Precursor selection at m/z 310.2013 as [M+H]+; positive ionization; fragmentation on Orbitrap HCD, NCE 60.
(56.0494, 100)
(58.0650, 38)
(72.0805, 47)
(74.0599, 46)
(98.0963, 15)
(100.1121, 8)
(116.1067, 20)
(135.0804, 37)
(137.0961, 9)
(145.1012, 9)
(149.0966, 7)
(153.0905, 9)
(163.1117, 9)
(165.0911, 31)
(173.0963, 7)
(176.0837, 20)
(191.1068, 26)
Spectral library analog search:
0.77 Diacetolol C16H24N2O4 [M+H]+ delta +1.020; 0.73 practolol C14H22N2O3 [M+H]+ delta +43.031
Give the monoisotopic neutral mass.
309.1940
Formula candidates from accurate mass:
C17H27NO4 (0.0 ppm), C12H28ClN5O2 (+2.8 ppm), C11H28N5O3P (+3.4 ppm), C18H23N5 (-4.3 ppm), C18H28FNS (+4.4 ppm); 8 CHNOPSFCl formulas within 5 ppm
Assigned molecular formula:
C17H27NO4
What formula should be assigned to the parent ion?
C17H28NO4+
Key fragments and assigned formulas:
191.1068 C12H15O2+; 165.0911 C10H13O2+; 135.0804 C9H11O+; 116.1067 C6H14NO+; 74.0599 C3H8NO+; 72.0805 C4H10N+; 58.0650 C3H8N+; 56.0494 C3H6N+
Superclass/class:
Benzenoids > Phenol esters
Candidate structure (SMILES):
CC(=O)Oc1c(C)cc(OCC(O)CNC(C)C)c(C)c1C
Substance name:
Metipranolol
